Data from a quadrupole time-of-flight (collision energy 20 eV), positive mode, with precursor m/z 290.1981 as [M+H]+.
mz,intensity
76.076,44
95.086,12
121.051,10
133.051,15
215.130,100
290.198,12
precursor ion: C15H24N5O+
fragments: 215.130 C12H15N4+; 133.051 C6H5N4+; 121.051 C5H5N4+; 95.086 C7H11+; 76.076 C3H10NO+
formula: C15H23N5O
rdbe: 7
groups: alcohol, tertiary amine, nitrile
smiles: CN(CCO)C1(CNc2nccnc2C#N)CCCCC1
